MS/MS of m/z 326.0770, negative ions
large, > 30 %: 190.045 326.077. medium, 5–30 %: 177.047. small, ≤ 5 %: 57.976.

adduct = [M-H]-
formula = C17H14FN3OS
fragments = 190.045 C9H8N3S-
smiles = Cc1ccccc1-c1nnc(NC(=O)Cc2ccc(F)cc2)s1
name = 2-(4-fluorophenyl)-N-[5-(2-methylphenyl)-1,3,4-thiadiazol-2-yl]acetamide
instrument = Orbitrap ID-X
collision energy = NCE 20
